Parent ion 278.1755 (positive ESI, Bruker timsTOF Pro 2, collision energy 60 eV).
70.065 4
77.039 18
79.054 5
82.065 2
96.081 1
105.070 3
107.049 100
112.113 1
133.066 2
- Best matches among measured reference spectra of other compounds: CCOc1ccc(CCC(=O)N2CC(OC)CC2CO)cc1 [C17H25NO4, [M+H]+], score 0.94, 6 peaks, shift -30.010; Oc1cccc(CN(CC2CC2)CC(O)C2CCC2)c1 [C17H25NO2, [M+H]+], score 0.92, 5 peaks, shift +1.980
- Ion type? [M+H]+
- Monoisotopic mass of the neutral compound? 277.1678
- Candidate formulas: C16H23NO3 (+1.6 ppm), C14H25F2NS (+2.3 ppm), C9H20FN7O2 (+7.1 ppm), C14H20FN5 (-7.4 ppm); 8 CHNOPSFCl formulas within 10 ppm
- Formula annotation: C16H23NO3
- Please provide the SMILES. c1cc(CCC2CCN(CCC(=O)O)CC2)ccc1O
